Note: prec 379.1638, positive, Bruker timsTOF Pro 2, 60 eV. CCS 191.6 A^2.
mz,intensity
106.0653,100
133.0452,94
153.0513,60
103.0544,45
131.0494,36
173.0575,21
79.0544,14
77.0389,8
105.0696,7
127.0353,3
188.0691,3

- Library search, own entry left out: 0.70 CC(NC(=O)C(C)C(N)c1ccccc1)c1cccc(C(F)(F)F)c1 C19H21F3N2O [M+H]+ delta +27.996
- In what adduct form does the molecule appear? [M+H]+
- Mass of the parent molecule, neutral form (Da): 378.1555
- Formula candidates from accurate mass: C20H21F3N2O2 (+2.7 ppm), C18H18N8O2 (+3.3 ppm), C15H27F4O4P (-4.7 ppm), C16H27ClF4O3 (-5.2 ppm), C17H30O5S2 (+8.1 ppm); 102 CHNOPSFCl formulas within 10 ppm
- What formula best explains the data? C20H21F3N2O2
- The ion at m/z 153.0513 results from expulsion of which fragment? C11H15FN2O2
- Structural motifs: amide, benzene ring, trifluoromethyl
- Deduced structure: CC(=O)NC(CC(=O)NC(C)c1cccc(C(F)(F)F)c1)c1ccccc1
